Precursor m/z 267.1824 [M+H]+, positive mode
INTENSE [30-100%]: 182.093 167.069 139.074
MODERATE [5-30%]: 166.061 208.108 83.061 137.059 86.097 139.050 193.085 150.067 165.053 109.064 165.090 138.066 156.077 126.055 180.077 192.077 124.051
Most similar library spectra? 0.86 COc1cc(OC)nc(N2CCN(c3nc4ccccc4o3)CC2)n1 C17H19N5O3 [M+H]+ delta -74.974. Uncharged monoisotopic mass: 266.1743. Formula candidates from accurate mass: C10H23FN4O3 (-1.1 ppm), C11H27N2O3P (-3.0 ppm), C13H22N4O2 (+3.2 ppm), C12H27ClN2O2 (-3.7 ppm), C8H23ClN8 (+6.4 ppm); 7 CHNOPSFCl formulas within 10 ppm. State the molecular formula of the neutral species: C13H22N4O2. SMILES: COc1cc(OC)nc(N2CCN(C(C)C)CC2)n1. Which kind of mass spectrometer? Bruker timsTOF Pro 2. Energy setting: 40 eV. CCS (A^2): 165.9.
